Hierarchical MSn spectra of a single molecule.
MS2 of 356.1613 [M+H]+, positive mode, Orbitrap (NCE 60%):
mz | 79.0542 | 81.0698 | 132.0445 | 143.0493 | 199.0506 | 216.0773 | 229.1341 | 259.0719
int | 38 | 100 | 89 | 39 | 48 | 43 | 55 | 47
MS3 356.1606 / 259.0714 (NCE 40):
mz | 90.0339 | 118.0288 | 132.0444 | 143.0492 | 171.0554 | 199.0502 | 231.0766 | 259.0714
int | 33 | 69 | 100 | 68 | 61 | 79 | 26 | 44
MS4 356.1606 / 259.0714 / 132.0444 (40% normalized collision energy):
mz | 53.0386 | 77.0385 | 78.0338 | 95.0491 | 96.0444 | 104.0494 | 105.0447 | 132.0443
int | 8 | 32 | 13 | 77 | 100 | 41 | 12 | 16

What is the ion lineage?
C19H22N3O4+, minus C6H11N gives C13H11N2O4+
1. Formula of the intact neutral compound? C19H21N3O4
2. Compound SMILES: COC(=O)Cc1cc(=O)n(-c2ccc(C(=O)N3C4CCC3CC4)cc2)[nH]1
